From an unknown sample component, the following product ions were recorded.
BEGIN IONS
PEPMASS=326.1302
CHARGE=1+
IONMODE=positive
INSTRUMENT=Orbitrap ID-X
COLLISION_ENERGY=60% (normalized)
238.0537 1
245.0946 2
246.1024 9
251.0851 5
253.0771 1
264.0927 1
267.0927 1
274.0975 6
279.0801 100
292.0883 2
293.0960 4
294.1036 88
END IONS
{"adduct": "[M+H]+", "formula": "C18H16FN3O2", "smiles": "c1(C)ccc(F)cc1Nc1c(C(=O)OC)cnc2nc(C)ccc12"}
